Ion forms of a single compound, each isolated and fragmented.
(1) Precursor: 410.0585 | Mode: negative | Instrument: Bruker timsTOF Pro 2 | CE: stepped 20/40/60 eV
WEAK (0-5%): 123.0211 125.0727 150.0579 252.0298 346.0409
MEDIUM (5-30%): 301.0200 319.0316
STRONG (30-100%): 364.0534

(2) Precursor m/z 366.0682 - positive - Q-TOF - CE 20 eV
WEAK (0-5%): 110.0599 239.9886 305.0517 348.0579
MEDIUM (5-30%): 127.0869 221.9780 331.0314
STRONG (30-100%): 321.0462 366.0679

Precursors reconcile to 365.0603 from 410.0585 as [M+HCOO]-, 365.0609 from 366.0682 as [M+H]+.
formula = C16H16ClN3O3S
fragments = from the [M+HCOO]- precursor, 364.0534 C16H15ClN3O3S-, 346.0409 C16H13ClN3O2S-, 319.0316 C15H12ClN2O2S-, 301.0200 C15H10ClN2OS-
smiles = NC(=O)C1(O)CCCN(C(=O)c2csc(-c3cccc(Cl)c3)n2)C1
